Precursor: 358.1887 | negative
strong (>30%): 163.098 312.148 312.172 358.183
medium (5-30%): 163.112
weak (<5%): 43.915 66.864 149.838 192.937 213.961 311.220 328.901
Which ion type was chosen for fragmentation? [M-H]-. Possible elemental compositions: C18H25N5O3 (+0.7 ppm), C11H31ClN7O2P (-1.6 ppm), C13H26ClN9O (+3.0 ppm), C16H30N3O4P (-3.9 ppm); 39 CHNOPSFCl formulas within 10 ppm. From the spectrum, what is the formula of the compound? C18H25N5O3. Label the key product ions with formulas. 312.148 C16H18N5O2-; 163.098 C8H11N4-. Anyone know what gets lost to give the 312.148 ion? C2H6O. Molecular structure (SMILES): COc1ccccc1CN(C)C(=O)CN1CC(OC)C(c2c[nH]nn2)C1. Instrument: Bruker timsTOF Pro 2. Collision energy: stepped 20/40/60 eV. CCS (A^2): 193.1.
